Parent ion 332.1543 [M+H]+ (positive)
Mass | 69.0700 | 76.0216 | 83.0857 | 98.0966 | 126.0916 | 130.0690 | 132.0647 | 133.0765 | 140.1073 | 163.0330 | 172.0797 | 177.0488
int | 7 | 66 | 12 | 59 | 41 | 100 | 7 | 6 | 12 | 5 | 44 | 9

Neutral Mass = 331.1467
Formula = C16H21N5OS
Precursor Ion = C16H22N5OS+
Fragments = 172.0797 C8H14NOS+; 130.0690 C6H12NS+; 126.0916 C7H12NO+; 98.0966 C6H12N+; 76.0216 C2H6NS+
Smiles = Cc1cccc(-n2nnnc2SCC(=O)N2CCCCCC2)c1
Name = 1-(azepan-1-yl)-2-{[1-(3-methylphenyl)-1H-1,2,3,4-tetrazol-5-yl]sulfanyl}ethan-1-one
Instrument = Bruker timsTOF Pro 2
Collision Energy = 40 eV
Ccs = 180.8
